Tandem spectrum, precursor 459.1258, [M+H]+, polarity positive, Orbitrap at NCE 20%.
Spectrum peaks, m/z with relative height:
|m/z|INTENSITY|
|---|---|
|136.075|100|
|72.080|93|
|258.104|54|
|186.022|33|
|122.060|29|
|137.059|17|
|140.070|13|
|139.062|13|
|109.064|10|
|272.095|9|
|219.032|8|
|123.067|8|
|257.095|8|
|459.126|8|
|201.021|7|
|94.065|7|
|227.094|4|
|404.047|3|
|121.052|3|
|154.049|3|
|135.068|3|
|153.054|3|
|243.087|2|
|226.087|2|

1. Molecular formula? C19H26N2O7S2
2. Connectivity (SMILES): CCN(CC)S(=O)(=O)c1ccc(OC)c(NS(=O)(=O)c2cc(OC)ccc2OC)c1
